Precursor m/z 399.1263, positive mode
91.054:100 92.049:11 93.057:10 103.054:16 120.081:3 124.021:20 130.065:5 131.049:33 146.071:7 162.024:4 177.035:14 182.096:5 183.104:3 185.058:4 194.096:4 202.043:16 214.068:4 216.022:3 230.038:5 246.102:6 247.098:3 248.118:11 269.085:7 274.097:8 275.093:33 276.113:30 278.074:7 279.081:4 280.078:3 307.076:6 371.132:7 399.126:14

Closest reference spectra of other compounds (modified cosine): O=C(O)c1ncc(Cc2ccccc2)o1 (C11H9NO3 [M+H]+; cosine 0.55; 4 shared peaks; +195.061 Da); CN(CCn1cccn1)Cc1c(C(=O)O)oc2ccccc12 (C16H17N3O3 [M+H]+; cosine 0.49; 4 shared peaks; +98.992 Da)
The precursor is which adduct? [M+H]+
Formulas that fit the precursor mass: C13H24FN4O5PS (+0.3 ppm), C15H28ClN2O4PS (-1.4 ppm), C17H29Cl2O4P (+2.4 ppm), C23H18N4OS (-2.8 ppm), C11H24F2N2O9S (+4.9 ppm); 89 CHNOPSFCl formulas within 5 ppm
Which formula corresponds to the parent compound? C23H18N4OS
Which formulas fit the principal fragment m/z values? 276.113 C17H14N3O+, 131.049 C9H7O+, 91.054 C7H7+
Contained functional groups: lactam; thioether; benzene ring; pyridine
What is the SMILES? O=C1C(Cc2ccccc2)N=C2c3ccccc3N=C(SCc3ccncc3)N12
Instrument: Orbitrap ID-X
Collision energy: 45% (normalized)
